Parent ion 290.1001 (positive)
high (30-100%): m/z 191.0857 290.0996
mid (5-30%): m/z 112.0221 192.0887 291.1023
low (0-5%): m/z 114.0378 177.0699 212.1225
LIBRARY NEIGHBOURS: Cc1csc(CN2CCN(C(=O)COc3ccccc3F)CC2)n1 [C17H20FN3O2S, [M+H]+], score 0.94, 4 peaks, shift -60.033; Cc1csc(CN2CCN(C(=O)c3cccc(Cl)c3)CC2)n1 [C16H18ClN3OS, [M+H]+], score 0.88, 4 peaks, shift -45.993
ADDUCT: [M+H]+
CANDIDATE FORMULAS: C11H19N3O2S2 (+3.3 ppm), C8H18ClF2N5S (-3.9 ppm), C6H11F4N7O2 (+6.2 ppm), C10H15N3O7 (+6.3 ppm); 37 CHNOPSFCl formulas within 10 ppm
FORMULA: C11H19N3O2S2
RDBE: 4
GROUPS: tertiary amine; sulfonamide; piperazine; thiazole
SMILES: Cc1csc(CN2CCN(S(C)(=O)=O)C(C)C2)n1
NAME: (2S)-1-methanesulfonyl-2-methyl-4-[(4-methyl-1,3-thiazol-2-yl)methyl]piperazine
INSTRUMENT: Bruker timsTOF Pro 2
COLLISION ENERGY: 20 eV
CCS: 157.8
